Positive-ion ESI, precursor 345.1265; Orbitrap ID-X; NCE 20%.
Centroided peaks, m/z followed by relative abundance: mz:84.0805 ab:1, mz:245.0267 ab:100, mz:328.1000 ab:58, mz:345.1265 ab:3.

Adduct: [M+H]+
Formula: C18H20N2O3S
Smiles: NC(CNC(=O)c1ccc(-c2ccc3c(c2)OCCO3)s1)C1CC1
